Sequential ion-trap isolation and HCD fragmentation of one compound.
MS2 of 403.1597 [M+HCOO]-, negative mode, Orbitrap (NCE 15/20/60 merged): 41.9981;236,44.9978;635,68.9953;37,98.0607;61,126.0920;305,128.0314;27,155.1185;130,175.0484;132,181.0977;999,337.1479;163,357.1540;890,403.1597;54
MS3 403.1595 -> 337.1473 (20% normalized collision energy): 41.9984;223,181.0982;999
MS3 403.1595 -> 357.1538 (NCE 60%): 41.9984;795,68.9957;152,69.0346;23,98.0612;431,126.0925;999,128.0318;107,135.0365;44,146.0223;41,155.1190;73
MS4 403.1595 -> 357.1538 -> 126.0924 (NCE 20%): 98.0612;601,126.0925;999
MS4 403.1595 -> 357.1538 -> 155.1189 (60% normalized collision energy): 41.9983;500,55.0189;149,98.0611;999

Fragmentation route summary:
C17H22F3N4O4- -(CH3FO2)-> C16H19F2N4O2-
C17H22F3N4O4- -(CH2O2)-> C16H20F3N4O2- -(C9H8F3N3O)-> C7H12NO-
C17H22F3N4O4- -(CH2O2)-> C16H20F3N4O2- -(C8H5F3N2O)-> C8H15N2O-
formula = C16H21F3N4O2
smiles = CCNC(=O)C1(CNC(=O)NCc2cnccc2C(F)(F)F)CCC1
